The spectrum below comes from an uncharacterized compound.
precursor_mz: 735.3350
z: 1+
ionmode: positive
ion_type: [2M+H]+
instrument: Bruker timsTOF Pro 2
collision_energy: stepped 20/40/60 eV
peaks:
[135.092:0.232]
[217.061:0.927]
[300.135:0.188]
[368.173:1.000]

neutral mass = 367.1644
precursor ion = C38H43N10O6+
fragments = 368.173 C19H22N5O3+, 300.135 C16H18N3O3+, 217.061 C11H9N2O3+, 135.092 C8H11N2+
formula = C19H21N5O3
rdbe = 12
groups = amide; benzene ring; piperidine; pyrazole
smiles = Cc1nc(COc2cccc(C(=O)N3CCCCC3c3cn[nH]c3)c2)no1
